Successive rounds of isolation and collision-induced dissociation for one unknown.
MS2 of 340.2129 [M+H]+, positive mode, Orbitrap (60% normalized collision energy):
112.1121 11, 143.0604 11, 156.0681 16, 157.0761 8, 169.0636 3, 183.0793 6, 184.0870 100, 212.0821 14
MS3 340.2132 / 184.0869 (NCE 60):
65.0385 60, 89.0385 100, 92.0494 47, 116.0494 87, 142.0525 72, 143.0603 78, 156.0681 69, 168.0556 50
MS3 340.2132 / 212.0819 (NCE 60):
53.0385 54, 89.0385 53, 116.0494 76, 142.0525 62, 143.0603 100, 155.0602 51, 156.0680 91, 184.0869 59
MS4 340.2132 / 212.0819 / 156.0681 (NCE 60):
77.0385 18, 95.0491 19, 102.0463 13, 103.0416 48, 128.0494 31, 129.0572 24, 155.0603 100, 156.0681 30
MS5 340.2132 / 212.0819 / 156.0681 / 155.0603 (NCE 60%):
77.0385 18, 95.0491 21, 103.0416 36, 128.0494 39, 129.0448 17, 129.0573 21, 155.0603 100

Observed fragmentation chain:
C19H26N5O+, minus C8H16N2O gives C11H10N3+
C19H26N5O+, minus C7H16N2 gives C12H10N3O+, minus C2H2NO gives C10H8N2+, minus H gives C10H7N2+
FORMULA	C19H25N5O
NAME	N-[(4-methylpiperidin-4-yl)methyl]-3-[(6-methylpyridazin-3-yl)amino]benzamide
SMILES	Cc1ccc(Nc2cccc(C(=O)NCC3(C)CCNCC3)c2)nn1
